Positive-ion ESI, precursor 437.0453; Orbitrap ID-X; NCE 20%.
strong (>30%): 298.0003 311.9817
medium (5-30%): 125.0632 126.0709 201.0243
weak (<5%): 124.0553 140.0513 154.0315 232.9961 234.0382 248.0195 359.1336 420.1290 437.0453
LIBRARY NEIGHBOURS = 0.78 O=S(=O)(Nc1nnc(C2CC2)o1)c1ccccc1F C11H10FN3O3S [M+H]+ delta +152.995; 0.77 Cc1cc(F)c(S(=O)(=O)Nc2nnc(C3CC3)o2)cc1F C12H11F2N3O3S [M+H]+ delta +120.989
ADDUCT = [M+H]+
FORMULA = C19H17FN2O3S3
RDBE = 12
SMILES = CSc1cccc(NC(=O)c2sccc2S(=O)(=O)N(C)c2ccc(F)cc2)c1
